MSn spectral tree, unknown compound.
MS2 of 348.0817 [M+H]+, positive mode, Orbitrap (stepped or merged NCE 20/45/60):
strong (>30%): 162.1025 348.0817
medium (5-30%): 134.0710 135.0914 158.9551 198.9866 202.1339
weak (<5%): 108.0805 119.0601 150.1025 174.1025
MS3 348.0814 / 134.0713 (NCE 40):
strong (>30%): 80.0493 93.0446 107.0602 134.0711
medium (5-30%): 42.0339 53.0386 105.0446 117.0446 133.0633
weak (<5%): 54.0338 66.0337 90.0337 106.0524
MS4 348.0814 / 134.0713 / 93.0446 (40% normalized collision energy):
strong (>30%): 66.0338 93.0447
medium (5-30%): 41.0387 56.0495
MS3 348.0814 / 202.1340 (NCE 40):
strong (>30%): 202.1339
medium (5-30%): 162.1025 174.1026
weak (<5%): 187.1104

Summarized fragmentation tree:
C15H19BrN5+, minus C8H11BrN2 gives C7H8N3+, minus C2H3N gives C5H5N2+
C15H19BrN5+, minus C3H3BrN2 gives C12H16N3+
Formula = C15H18BrN5
Smiles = c1c(Br)cnn1CC1CN(c2ncnc3c2CCCC3)C1
